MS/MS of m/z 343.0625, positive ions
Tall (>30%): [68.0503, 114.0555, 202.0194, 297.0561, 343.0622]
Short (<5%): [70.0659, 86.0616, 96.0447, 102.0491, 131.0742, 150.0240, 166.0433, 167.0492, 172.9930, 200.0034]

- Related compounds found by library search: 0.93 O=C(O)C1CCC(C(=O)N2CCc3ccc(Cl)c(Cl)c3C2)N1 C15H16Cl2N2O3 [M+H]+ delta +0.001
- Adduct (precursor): [M+H]+
- Formulas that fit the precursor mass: C18H14O5S (-2.8 ppm), C15H16Cl2N2O3 (+4.2 ppm), C10H16Cl2F4N2O2 (+8.0 ppm), C13H15ClF4N2S (-8.3 ppm); 119 CHNOPSFCl formulas within 10 ppm
- Elemental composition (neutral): C15H16Cl2N2O3
- Peak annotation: 297.0561 C14H15Cl2N2O+; 202.0194 C9H10Cl2N+; 172.9930 C8H7Cl2+; 114.0555 C5H8NO2+; 68.0503 C4H6N+
- Does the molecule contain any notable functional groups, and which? carboxylic acid; amide; secondary amine; benzene ring; pyrrolidine; aryl chloride
- Give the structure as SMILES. O=C(O)C1CCC(C(=O)N2CCc3c(ccc(Cl)c3Cl)C2)N1
- Compound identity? (2S,5R)-5-(5,6-dichloro-1,2,3,4-tetrahydroisoquinoline-2-carbonyl)pyrrolidine-2-carboxylic acid
- Instrument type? Bruker timsTOF Pro 2
- CE: stepped 20/40/60 eV
- CCS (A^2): 179.0
